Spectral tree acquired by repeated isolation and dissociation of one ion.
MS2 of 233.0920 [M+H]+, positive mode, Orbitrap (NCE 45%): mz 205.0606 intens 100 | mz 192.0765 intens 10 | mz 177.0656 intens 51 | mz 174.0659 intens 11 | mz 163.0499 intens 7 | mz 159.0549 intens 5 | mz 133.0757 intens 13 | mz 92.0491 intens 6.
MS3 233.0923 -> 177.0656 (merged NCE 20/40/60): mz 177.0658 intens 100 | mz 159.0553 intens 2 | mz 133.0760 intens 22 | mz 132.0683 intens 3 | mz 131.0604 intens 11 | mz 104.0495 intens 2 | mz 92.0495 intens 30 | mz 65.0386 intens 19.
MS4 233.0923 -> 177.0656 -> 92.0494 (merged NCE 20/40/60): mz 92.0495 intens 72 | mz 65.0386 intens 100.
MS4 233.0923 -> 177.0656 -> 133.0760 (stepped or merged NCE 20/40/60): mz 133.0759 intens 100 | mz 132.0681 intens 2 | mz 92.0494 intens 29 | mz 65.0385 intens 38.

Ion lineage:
C12H13N2O3+ -(C3H4O)-> C9H9N2O2+ -(CO2)-> C8H9N2+
Formula	C12H12N2O3
Smiles	CCn1c(=O)c(C)nc2cc(C(=O)O)ccc21
